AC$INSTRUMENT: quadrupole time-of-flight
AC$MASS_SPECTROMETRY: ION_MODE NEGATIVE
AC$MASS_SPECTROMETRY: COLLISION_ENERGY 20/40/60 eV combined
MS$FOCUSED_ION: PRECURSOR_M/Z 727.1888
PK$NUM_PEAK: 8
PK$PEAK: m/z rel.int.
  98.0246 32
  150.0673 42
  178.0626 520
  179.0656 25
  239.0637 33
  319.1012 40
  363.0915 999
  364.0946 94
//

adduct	[2M-H]-
formula	C16H14F2N4O4
smiles	O=C(O)Cn1ccc(NC(=O)C2CC(=O)N(c3ccc(F)cc3F)C2)n1
